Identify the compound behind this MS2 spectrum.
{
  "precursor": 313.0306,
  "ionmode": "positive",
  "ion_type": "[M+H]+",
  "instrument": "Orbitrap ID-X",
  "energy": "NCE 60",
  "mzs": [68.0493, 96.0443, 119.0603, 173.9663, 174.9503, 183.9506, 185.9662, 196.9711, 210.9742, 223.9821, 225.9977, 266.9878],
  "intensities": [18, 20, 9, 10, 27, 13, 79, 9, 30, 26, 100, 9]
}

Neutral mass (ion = [M+H]+): 313.0306 - 1.0073 = 312.0233 Da.
Allowing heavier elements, C11H13BrN4O2 fits at +3.6 ppm (RDBE 7).
Interpreting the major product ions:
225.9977 C8H9BrN3+, loss of C3H5NO2
223.9821 C8H7BrN3+, loss of C3H7NO2
185.9662 C5H5BrN3+, loss of C6H9NO2
183.9506 C5H3BrN3+, loss of C6H11NO2
173.9663 C4H5BrN3+, loss of C7H9NO2
96.0443 C5H6NO+, loss of C6H8BrN3O
68.0493 C4H6N+, loss of C7H8BrN3O2
For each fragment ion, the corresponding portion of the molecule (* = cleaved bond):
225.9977 *C1CCN(c2ncc(Br)cn2)C1
223.9821 *C1CCN(c2ncc(Br)cn2)C1
173.9663 *N(*)c1ncc(Br)cn1
68.0493 *C1CCN(*)C1
Everything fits O=C1OCCN1C1CCN(c2ncc(Br)cn2)C1, a C11H13BrN4O2 molecule.
